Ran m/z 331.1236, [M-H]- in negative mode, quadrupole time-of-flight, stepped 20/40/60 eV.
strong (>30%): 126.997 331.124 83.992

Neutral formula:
C16H20N4O2S
Proposed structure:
Cc1cccc(C)c1CN(C)C(=O)NCc1nc(C(N)=O)cs1
